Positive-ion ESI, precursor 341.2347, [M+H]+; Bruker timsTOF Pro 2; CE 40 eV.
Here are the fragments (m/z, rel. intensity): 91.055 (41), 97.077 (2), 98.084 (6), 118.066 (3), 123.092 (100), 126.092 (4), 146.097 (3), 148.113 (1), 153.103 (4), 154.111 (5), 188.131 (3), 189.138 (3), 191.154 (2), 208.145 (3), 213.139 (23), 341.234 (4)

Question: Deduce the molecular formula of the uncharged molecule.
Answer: C20H28N4O
Question: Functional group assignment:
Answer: amide, tertiary amine, benzene ring, pyrazole
Question: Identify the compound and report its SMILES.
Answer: Cc1cc(C)n(C(C)C(=O)N2CCCN(Cc3ccccc3)CC2)n1
